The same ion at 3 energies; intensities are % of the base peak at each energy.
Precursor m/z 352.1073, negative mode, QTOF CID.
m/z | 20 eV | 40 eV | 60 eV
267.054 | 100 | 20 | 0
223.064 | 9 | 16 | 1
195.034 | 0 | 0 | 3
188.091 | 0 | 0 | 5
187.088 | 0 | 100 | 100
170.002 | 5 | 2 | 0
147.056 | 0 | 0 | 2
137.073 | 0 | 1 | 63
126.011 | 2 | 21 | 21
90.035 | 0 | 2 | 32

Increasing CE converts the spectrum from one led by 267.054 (C12H12ClN2O3-) to one led by 187.088 (C11H11N2O-).
What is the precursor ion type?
[M-H]-
Which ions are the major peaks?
267.054 C12H12ClN2O3-; 223.064 C11H12ClN2O-; 187.088 C11H11N2O-; 126.011 C6H5ClN-; 90.035 C6H4N-
Assigned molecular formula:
C16H20ClN3O4
Connectivity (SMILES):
C(=O)(NC(C)C)N1CCCC1C(=O)Nc1ccc(Cl)c(C(=O)O)c1
Title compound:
2-chloro-5-[(2S)-1-[(propan-2-yl)carbamoyl]pyrrolidine-2-amido]benzoic acid
